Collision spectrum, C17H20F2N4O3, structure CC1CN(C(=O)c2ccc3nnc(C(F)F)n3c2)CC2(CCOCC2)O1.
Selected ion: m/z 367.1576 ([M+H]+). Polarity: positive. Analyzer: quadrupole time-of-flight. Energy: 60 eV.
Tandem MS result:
{"ions": [[78.0346, 138], [126.0465, 135], [146.0528, 1000], [150.0465, 723, "C7H5FN3+"], [168.0370, 155, "C7H4F2N3+"], [169.0449, 86], [170.0527, 725, "C7H6F2N3+"], [178.0413, 57, "C8H5FN3O+"], [196.0323, 174, "C8H4F2N3O+"], [198.0478, 461, "C8H6F2N3O+"]]}
